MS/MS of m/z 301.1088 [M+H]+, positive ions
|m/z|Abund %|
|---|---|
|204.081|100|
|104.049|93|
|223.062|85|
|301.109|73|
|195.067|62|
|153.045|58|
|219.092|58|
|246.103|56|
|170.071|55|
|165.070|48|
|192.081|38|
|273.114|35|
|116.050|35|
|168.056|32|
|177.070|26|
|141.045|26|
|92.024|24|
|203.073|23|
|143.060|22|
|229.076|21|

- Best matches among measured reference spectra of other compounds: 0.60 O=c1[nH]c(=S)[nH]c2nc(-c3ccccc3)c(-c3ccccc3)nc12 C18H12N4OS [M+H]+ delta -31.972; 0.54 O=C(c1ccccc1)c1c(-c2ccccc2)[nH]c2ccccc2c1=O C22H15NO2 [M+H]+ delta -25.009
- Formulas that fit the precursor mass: C18H12N4O (+1.4 ppm), C11H22Cl2N2O3 (+2.6 ppm), C16H17N2O2P (-4.1 ppm); 23 CHNOPSFCl formulas within 5 ppm
- What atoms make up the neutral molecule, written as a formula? C18H12N4O
- Fragment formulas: 273.114 C17H13N4+; 223.062 C12H7N4O+; 195.067 C11H7N4+
- SMILES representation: O=c1ncnc2[nH]c(-c3ccccc3)c(-c3ccccc3)nc1-2
- Can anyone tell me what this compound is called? 6,7-diphenylpteridin-4-ol
- Instrument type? Orbitrap ID-X
- Energy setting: NCE 60%
